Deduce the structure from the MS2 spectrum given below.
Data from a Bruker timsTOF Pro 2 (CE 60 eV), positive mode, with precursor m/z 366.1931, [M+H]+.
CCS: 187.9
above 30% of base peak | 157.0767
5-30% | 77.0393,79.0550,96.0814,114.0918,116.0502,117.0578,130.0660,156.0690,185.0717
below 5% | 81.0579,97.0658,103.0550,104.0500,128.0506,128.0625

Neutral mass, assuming [M+H]+: 366.1931 - 1.0073 = 365.1858 Da.
Formula: C20H23N5O2, +1.8 ppm, RDBE 12 (one of 41 candidates at 10 ppm).
Diagnostic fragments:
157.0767 C10H9N2+, loss of C10H15N3O2
130.0660 C9H8N+, loss of C11H16N4O2
117.0578 C8H7N+, loss of C12H17N4O2
114.0918 C6H12NO+, loss of C14H12N4O
96.0814 C6H10N+, loss of C14H14N4O2
79.0550 C6H7+, loss of C14H17N5O2
77.0393 C6H5+, loss of C14H19N5O2; phenyl
Annotated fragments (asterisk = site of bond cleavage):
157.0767 *Cc1ccn(-c2ccccc2)n1
114.0918 *CC1CC(O)C(N*)C1
79.0550 *c1ccccc1
77.0393 *c1ccccc1
Formula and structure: C20H23N5O2; O=C(Cc1ccn(-c2ccccc2)n1)NC1CC(Cn2cccn2)CC1O
